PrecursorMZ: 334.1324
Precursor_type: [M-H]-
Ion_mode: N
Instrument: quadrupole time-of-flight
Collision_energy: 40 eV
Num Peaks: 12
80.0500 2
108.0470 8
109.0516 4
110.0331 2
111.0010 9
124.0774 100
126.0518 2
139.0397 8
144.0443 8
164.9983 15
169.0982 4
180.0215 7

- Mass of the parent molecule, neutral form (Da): 335.1401
- Empirical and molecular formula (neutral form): C17H22ClN3O2
- Structural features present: urea; benzene ring; aryl chloride
- Which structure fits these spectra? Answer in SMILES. o1cc(C(C)(C)C)nc1CNC(=O)NC(C)c1ccc(Cl)cc1
